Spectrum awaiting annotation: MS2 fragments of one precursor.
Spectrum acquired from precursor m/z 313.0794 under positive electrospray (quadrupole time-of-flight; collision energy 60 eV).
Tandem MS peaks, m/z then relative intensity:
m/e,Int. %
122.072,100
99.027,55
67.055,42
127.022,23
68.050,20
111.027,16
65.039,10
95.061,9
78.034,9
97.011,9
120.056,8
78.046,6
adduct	[M+H]+
formula	C12H16N4O2S2
smiles	Cc1cc(S(=O)(=O)NC2CCCn3ncnc32)sc1C
name	4,5-dimethyl-N-{5H,6H,7H,8H-[1,2,4]triazolo[1,5-a]pyridin-8-yl}thiophene-2-sulfonamide
